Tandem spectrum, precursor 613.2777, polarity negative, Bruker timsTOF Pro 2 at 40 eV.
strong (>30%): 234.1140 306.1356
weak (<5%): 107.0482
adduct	[2M-H]-
formula	C16H21NO5
smiles	COc1cccc(C(=O)N(CCC(=O)O)C2CCOCC2)c1
name	3-[1-(3-methoxyphenyl)-N-(oxan-4-yl)formamido]propanoic acid
